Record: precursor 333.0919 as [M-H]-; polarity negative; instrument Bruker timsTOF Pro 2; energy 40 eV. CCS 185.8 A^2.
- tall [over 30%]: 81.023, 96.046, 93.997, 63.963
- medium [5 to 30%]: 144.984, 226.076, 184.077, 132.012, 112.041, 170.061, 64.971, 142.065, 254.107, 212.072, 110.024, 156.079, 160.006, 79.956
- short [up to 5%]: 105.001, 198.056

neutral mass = 334.0987
precursor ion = C16H17N2O4S-
formula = C16H18N2O4S
smiles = CNS(=O)(=O)c1ccc(C(=O)NC2(c3ccccc3)CCC2)o1
